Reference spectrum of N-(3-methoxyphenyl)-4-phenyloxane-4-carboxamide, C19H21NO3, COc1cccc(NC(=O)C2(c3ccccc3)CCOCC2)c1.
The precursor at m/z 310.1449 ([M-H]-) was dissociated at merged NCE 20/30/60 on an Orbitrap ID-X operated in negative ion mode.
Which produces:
high, > 30 %: 159.0806 [C11H11O-] 310.1437 [C19H20NO3-]
mid, 5–30 %: 145.0651 [C10H9O-] 161.0962 [C11H13O-]
low, ≤ 5 %: 115.0546 [C9H7-] 117.0701 [C9H9-]
